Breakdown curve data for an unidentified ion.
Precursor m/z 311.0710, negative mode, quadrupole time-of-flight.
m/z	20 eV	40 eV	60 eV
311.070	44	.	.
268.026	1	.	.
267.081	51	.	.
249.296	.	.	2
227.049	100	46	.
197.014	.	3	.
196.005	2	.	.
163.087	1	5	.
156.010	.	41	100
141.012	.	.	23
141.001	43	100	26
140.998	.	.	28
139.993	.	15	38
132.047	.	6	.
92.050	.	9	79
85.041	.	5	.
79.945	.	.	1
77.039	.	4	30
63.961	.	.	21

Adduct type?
[M-H]-
Formula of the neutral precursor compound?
C13H16N2O5S
Structure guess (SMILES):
CN(C(=O)CNS(=O)(=O)c1ccc(C(=O)O)cc1)C1CC1
